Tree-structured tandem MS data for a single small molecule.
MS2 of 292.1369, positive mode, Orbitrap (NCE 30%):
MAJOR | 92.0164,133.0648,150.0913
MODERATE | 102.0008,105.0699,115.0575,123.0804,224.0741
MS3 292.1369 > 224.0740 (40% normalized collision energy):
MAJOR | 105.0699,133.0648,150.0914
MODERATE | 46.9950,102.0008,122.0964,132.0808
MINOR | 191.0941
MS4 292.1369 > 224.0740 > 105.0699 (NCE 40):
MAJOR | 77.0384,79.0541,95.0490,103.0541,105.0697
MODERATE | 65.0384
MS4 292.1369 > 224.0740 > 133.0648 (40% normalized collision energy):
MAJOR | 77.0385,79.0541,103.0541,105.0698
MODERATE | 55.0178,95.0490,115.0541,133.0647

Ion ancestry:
C16H22NO2S+ -(C5H8)-> C11H14NO2S+ -(C3H5NO2S)-> C8H9+
C16H22NO2S+ -(C5H8)-> C11H14NO2S+ -(C2H5NOS)-> C9H9O+
ADDUCT: [M+H-H2O]+
FORMULA: C16H23NO3S
SMILES: c1coc2c1C(O)(CNC(=O)CSC1CCCC1)CCC2
